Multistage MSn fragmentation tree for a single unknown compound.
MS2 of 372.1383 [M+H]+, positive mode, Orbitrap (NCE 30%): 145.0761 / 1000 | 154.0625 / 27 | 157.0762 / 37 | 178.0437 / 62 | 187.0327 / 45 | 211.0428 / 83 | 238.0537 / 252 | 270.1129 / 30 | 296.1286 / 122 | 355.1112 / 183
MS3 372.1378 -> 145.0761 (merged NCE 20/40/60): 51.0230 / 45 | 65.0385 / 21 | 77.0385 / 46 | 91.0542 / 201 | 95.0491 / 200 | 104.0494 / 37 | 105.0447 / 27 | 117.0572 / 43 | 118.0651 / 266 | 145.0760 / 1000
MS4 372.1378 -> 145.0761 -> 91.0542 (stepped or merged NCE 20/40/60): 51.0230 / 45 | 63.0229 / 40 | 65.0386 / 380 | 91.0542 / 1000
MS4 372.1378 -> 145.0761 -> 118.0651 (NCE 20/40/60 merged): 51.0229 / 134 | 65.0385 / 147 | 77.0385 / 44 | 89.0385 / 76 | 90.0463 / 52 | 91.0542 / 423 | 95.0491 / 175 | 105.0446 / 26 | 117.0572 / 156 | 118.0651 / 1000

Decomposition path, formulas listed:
C19H22N3O3S+ -(C10H13NO3S)-> C9H9N2+ -(C2H2N2)-> C7H7+
C19H22N3O3S+ -(C10H13NO3S)-> C9H9N2+ -(CHN)-> C8H8N+
{"formula": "C19H21N3O3S", "class": "Anisoles", "smiles": "COc1cc(C2CC(c3ccccc3)=NN2C(N)=S)cc(OC)c1OC"}
